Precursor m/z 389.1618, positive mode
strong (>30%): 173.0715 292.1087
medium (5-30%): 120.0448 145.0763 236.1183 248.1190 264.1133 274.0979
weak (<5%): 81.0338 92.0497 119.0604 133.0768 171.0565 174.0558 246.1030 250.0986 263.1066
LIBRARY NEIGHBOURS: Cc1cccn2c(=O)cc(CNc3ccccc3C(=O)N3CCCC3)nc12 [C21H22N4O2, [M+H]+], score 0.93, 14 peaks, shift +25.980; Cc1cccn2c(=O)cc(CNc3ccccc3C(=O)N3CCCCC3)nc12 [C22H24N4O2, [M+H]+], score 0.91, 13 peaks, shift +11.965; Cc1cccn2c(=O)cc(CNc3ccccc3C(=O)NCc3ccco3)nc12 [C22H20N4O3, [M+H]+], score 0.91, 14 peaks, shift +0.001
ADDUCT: [M+H]+
FORMULA: C22H20N4O3
PRECURSOR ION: C22H21N4O3+
FRAGMENTS: 292.1087 C17H14N3O2+; 173.0715 C10H9N2O+; 120.0448 C7H6NO+
SMILES: Cc1ccc2nc(CNc3ccccc3C(=O)NCc3ccco3)cc(=O)n2c1
INSTRUMENT: Bruker timsTOF Pro 2
COLLISION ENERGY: 40 eV
CCS: 194.1
